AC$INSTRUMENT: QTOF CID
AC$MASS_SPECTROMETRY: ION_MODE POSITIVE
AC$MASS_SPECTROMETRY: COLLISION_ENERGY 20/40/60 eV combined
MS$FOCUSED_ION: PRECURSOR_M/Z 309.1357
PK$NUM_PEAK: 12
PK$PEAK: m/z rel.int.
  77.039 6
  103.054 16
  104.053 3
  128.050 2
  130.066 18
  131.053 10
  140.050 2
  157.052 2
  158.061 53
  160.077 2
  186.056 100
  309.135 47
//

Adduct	[M+H]+
Formula	C17H16N4O2
Fragments	186.056 C11H8NO2+, 158.061 C10H8NO+, 130.066 C9H8N+, 77.039 C6H5+
Smiles	O=C(NCc1ccnc(C)n1)c1ccc(-c2ccco2)nc1C
